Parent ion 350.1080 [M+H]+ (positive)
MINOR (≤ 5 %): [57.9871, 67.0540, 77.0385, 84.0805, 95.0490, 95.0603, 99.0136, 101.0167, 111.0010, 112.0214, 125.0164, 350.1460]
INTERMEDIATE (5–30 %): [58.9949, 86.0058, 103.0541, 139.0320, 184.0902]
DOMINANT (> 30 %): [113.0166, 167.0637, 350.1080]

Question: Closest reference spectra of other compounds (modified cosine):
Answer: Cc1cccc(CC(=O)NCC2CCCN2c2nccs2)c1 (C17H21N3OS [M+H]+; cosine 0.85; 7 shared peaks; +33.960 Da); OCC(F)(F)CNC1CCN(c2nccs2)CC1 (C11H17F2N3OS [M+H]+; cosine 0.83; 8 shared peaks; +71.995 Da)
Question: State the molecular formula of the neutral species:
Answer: C17H20ClN3OS
Question: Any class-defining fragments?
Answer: 77.0385 = phenyl
Question: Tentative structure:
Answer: O=C(CCc1cccc(Cl)c1)NCC1CCCN1c1nccs1
Question: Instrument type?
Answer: Orbitrap ID-X, MSn scans merged into one pseudo-MS2
Question: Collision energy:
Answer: NCE 20/40/45/60 merged
